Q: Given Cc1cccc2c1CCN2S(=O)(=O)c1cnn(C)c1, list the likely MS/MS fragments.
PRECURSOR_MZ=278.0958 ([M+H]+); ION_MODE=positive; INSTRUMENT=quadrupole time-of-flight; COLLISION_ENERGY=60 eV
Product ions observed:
Ion m/z     height (%)
132.082     100
117.058     51
118.066     24
82.054      15
105.071     9
81.046      8
90.047      5
103.055     3
